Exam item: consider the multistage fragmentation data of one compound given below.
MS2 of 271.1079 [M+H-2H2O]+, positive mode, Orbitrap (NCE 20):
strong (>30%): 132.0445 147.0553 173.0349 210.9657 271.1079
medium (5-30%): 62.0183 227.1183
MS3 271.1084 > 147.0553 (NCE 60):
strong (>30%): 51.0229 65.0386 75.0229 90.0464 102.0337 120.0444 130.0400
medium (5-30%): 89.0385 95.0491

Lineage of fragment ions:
C15H15N2O3+ -(C7H8O2)-> C8H7N2O+
Based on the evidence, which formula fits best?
C15H18N2O5
Structure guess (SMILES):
O=C(O)CCCCCC(=O)NN=Cc1ccccc1C(=O)O
Assigned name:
IDE1
